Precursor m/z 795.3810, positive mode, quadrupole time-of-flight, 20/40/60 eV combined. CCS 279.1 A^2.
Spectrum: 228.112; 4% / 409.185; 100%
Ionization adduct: [2M+Na]+. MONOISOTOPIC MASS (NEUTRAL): 386.1954. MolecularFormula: C20H26N4O4. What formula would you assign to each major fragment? 409.185 C20H26N4NaO4+; 228.112 C11H15N3NaO+. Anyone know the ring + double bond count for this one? 10. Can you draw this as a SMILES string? CC(C)NC(=O)c1cnn2c1CC(CNC(=O)COc1ccc(O)cc1)CC2.
